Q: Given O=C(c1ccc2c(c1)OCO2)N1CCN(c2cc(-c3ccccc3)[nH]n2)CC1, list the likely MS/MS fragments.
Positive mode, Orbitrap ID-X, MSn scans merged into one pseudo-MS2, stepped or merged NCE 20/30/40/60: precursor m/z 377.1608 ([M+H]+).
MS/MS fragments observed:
LOW, below 5%: [62.015,109.028,139.039]
MID, 5-30%: [63.023,121.028,227.129,377.160]
HIGH, above 30% of base peak: [65.038,149.023]
